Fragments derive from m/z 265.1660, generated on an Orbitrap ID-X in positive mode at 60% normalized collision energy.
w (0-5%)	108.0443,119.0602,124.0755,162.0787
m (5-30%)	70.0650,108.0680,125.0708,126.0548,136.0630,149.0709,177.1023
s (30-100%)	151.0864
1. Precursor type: [M+H]+
2. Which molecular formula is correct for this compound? C13H20N4O2
3. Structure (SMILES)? CCNC(=O)N1CCN(c2cc(OC)ccn2)CC1
